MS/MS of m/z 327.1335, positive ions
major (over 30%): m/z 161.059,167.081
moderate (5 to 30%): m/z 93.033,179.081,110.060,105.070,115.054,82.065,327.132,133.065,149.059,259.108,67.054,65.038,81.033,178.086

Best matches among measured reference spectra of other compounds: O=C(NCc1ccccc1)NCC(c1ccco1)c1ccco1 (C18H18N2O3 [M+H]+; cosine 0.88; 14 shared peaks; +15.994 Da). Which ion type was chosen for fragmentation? [M+H]+. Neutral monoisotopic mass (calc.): 326.1267. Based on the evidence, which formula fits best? C18H18N2O4. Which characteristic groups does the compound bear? methoxy, urea, benzene ring, furan. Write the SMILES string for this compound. COc1cccc(NC(=O)NCC(c2ccco2)c2ccco2)c1. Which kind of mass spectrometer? Orbitrap ID-X. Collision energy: NCE 15/20/30/60 merged.
